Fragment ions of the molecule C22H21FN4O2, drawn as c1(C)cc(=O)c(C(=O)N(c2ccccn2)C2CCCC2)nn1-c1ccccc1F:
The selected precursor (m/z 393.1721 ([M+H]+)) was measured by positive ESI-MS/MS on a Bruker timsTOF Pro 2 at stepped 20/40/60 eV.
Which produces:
mass/charge:
121.0420 128.0507 134.0412 136.0567 148.0560 160.0442 174.0598 203.0629 205.0782 230.0732 231.0577 249.0683 307.1001 325.1111 393.1733
Height:
4 3 7 3 7 31 3 100 5 5 22 2 9 76 49
annotation:
- - - - - [C9H5FN2+] [C10H7FN2+] [C11H8FN2O+] [C11H10FN2O+] [C12H9FN3O+] [C12H8FN2O2+] - [C17H12FN4O+] [C17H14FN4O2+] [C22H22FN4O2+]
CCS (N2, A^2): 185.6
